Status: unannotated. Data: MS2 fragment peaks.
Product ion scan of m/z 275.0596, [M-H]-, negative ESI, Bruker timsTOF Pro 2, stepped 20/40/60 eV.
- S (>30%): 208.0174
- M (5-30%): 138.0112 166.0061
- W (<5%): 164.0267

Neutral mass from [M-H]-: 275.0596 + 1.0073 = 276.0669 Da.
Formula: C14H13ClN2O2, +1.2 ppm, RDBE 9 (one of 46 candidates at 10 ppm).
Proposed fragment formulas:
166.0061 C8H5ClNO-, loss of C6H7NO
138.0112 C7H5ClN-, loss of C7H7NO2
The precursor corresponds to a C14H13ClN2O2 species with structure O=C(NCc1ccc(Cl)cc1)c1conc1C1CC1.
